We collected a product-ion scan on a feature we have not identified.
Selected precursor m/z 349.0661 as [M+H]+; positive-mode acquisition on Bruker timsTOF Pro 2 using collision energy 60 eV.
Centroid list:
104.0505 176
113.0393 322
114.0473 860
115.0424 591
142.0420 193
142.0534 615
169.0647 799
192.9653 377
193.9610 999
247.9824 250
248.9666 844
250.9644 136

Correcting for [M+H]+, the parent compound comes out at 349.0661 - 1.0073 = 348.0588 Da.
The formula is C15H17BrN4O (+0.7 ppm, RDBE 9).
Going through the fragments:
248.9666 C10H6BrN2O+, loss of C5H12N2
247.9824 C10H7BrN3+, loss of C5H11NO
142.0534 C9H6N2+, loss of C6H12BrN2O
Bond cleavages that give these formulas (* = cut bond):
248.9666 *C(=O)c1[nH]nc(-c2ccccc2)c1Br
142.0534 *c1[nH]nc(-c2ccccc2)c1*
Formula C15H17BrN4O - structure c1cccc(-c2n[nH]c(C(=O)N3CCNC(C)C3)c2Br)c1.
